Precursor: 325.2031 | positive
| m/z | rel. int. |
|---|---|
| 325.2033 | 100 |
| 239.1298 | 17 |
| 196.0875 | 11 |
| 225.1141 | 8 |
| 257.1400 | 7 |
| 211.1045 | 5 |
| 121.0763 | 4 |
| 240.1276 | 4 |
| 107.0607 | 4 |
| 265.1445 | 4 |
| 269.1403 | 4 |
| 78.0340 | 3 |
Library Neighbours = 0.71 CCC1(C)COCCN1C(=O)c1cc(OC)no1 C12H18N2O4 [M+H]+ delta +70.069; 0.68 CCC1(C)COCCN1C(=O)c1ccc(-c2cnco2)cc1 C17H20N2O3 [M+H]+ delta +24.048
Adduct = [M+H]+
Formula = C19H24N4O
Fragments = 269.1403 C15H17N4O+, 265.1445 C16H17N4+, 257.1400 C14H17N4O+, 239.1298 C14H15N4+, 225.1141 C13H13N4+, 196.0875 C12H10N3+, 121.0763 C7H9N2+, 78.0340 C5H4N+
Groups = pyridine, morpholine, pyrimidine
Smiles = CC(C)C1CN(c2nc(-c3ccccn3)nc3c2CCC3)CCO1
Instrument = Bruker timsTOF Pro 2
Collision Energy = 20/40/60 eV combined
Ccs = 181.3
